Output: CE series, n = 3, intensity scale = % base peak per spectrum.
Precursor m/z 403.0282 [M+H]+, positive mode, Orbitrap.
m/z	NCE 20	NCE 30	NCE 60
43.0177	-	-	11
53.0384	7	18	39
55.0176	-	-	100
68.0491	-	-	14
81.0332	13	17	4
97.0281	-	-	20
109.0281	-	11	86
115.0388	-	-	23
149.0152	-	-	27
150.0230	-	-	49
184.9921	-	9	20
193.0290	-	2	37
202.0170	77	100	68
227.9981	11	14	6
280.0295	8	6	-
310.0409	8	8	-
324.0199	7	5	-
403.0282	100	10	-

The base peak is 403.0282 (C16H17Cl2N2O4S+) when the collision energy is low and 55.0176 (C3H3O+) when it is high.
Fragments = 227.9981 C10H8Cl2NO+, 202.0170 C7H8NO4S+, 184.9921 C9H7Cl2+, 150.0230 C9H7Cl+, 149.0152 C9H6Cl+, 109.0281 C6H5O2+, 81.0332 C5H5O+, 68.0491 C4H6N+
Formula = C16H16Cl2N2O4S
Smiles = CNS(=O)(=O)c1cc(C(=O)N2CCc3c(Cl)cc(Cl)cc3C2)c(C)o1
